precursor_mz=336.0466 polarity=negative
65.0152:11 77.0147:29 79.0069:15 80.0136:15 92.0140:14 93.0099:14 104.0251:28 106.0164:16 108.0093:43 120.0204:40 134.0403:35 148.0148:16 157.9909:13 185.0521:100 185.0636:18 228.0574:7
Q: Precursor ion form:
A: [M-H]-
Q: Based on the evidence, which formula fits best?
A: C14H12FN3O4S
Q: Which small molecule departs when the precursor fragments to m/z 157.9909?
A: C9H7FN2O
Q: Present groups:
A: sulfonamide; benzene ring; furan; aryl fluoride
Q: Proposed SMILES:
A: CNS(=O)(=O)c1cc(-c2nc(Cc3ccc(F)cc3)no2)co1
Q: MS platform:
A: Bruker timsTOF Pro 2
Q: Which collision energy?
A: 60 eV
Q: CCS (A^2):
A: 184.9
